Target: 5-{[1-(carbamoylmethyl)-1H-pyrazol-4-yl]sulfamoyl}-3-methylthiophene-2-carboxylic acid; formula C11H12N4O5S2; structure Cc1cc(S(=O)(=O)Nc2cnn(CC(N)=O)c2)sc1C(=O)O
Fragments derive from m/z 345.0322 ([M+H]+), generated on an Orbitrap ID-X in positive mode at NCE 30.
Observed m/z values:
111.0660 999 C4H7N4+
300.0109 693 C10H10N3O4S2+
139.0610 567 C5H7N4O+
188.9671 306 C6H5O3S2+
94.0395 252 C4H4N3+
345.0320 234 C11H13N4O5S2+
270.0001 210 C9H8N3O3S2+
299.0267 161 C10H11N4O3S2+
204.9617 83 C6H5O4S2+
288.0108 73 C9H10N3O4S2+
140.0688 72 C5H8N4O+
112.0499 52
96.0552 45 C4H6N3+
84.0552 41 C3H6N3+
234.0566 40
85.0393 38
256.0218 37 C9H10N3O2S2+
69.0445 32 C3H5N2+
282.0009 31 C10H8N3O3S2+
